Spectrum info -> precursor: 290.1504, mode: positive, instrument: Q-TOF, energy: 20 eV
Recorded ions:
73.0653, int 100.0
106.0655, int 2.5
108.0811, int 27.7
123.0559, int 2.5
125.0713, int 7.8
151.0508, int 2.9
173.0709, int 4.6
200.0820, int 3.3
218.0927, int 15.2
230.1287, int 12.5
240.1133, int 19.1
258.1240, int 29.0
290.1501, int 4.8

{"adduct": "[M+H]+", "neutral_mass": "289.1426", "fragments": "258.1240 C14H16N3O2+; 240.1133 C14H14N3O+; 230.1287 C13H16N3O+; 218.0927 C11H12N3O2+; 200.0820 C11H10N3O+; 125.0713 C6H9N2O+; 108.0811 C7H10N+; 73.0653 C4H9O+", "neutral_losses": "CH4O (methanol) to 258.1240", "formula": "C15H19N3O3", "rdbe": "8", "groups": "amide; methoxy; benzene ring", "smiles": "COC(C)(C)c1nc(CC(=O)Nc2ccc(C)cc2)no1"}
